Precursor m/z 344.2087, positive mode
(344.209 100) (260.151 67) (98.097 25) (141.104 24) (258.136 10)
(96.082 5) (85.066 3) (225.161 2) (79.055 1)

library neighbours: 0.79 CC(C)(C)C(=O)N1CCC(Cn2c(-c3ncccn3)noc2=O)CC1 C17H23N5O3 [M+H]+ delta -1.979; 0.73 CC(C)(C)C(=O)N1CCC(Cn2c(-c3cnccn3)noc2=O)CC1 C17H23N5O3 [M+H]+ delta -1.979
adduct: [M+H]+
neutral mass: 343.2008
formula: C18H25N5O2
fragments: 260.151 C13H18N5O+, 258.136 C13H16N5O+, 98.097 C6H12N+
smiles: CC(C)(C)C(=O)N1CCC(Cn2nnn(-c3ccccc3)c2=O)CC1
instrument: Bruker timsTOF Pro 2
collision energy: 20/40/60 eV combined
ccs: 184.8
